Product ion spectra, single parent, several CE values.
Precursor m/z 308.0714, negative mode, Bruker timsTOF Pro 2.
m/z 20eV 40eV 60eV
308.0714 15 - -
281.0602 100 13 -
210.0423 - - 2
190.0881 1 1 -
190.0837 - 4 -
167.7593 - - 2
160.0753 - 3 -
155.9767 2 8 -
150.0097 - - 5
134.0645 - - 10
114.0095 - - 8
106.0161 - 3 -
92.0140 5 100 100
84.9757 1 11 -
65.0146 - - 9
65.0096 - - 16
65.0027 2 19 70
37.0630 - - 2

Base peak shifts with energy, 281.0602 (C12H13N2O4S-) first, then 92.0140 (C5H2NO-) at the top of the ramp.
Precursor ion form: [M-H]-. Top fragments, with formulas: 281.0602 C12H13N2O4S-, 134.0645 C5H12NOS-, 92.0140 C5H2NO-, 84.9757 C3HOS-, 65.0027 C4HO-. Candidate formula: C13H15N3O4S. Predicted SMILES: N#Cc1ccc(S(=O)(=O)N2CC(=O)NC3CCCCC32)o1.
